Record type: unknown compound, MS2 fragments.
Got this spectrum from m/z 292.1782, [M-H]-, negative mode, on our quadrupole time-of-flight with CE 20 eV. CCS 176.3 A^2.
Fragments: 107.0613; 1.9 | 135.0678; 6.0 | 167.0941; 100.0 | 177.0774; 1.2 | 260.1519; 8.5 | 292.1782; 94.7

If [M-H]- is correct, the neutral compound is 292.1782 + 1.0073 = 293.1855 Da.
8 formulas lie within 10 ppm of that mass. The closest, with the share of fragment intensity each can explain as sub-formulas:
C14H23N5O2 +1.0 ppm, 100%
C12H28N3O3P -4.6 ppm, 97%
C13H28ClN3O2 -5.2 ppm, 97%
C13H27NO6 +5.6 ppm, 98%
C13H27NO6 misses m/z 107.0613; C14H23N5O2 gets it as C6H7N2-.
Assigned: C14H23N5O2; ppm error +1.0; rings + double bonds 6.
Can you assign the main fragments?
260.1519 C13H18N5O-, loss of methanol (CH4O)
167.0941 C7H11N4O-, loss of C7H11NO
135.0678 C6H7N4-, loss of C8H15NO2
Note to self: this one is O(C)C1CN(C(=O)CN(CC)C2CC2)CC1c1c[nH]nn1, C14H23N5O2.
Without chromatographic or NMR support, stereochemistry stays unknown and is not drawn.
